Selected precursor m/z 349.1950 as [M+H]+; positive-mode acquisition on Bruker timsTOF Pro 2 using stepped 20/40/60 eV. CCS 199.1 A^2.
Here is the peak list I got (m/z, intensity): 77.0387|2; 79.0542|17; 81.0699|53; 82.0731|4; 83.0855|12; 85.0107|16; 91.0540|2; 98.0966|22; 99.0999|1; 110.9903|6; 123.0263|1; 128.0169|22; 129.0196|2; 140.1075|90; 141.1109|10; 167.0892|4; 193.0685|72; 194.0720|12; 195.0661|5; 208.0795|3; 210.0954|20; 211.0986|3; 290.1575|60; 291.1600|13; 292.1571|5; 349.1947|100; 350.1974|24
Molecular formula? C19H28N2O2S. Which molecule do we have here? 5-cyclohexyl-N-(4-acetamidocyclohexyl)thiophene-3-carboxamide. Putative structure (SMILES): O=C(NC1CCC(NC(C)=O)CC1)c1csc(C2CCCCC2)c1.
